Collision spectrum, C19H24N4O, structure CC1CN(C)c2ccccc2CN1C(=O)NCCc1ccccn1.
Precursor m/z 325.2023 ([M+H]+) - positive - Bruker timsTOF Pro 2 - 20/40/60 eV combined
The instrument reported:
ABUNDANT (over 30%) at m/z 106.065 [C7H8N+] 149.071 [C8H9N2O+] 177.139 [C11H17N2+].
LESS ABUNDANT (5 to 30%) at m/z 78.034 [C5H4N+] 134.097 [C9H12N+] 145.089 [C10H11N+] 148.113 [C10H14N+] 160.112 [C11H14N+] 325.202 [C19H25N4O+].
LOW ABUNDANCE (up to 5%) at m/z 91.054 [C7H7+] 93.058 [C6H7N+] 118.065 [C8H8N+] 120.081 [C8H10N+] 121.089 [C8H11N+] 144.082 [C10H10N+] 203.118 [C12H15N2O+] 285.105.
Collision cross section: 176.2
